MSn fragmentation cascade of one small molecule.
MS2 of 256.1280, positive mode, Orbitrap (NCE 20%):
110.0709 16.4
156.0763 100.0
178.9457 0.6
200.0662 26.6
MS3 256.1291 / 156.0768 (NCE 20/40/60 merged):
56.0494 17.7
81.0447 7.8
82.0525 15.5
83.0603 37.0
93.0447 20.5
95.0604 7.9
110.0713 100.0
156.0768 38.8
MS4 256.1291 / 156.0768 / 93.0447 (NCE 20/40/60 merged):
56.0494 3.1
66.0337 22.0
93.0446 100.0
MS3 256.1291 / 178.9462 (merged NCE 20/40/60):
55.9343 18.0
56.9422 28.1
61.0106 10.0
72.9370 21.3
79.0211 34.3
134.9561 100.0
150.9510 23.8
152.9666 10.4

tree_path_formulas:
C11H18N3O4+, minus C5H8O2 gives C6H10N3O2+, minus CH5NO2 gives C5H5N2+
Adduct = [M+H]+
Formula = C11H17N3O4
Smiles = CC(C)(C)OC(=O)NC(Cc1cnc[nH]1)C(=O)O
Name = Boc-His-OH
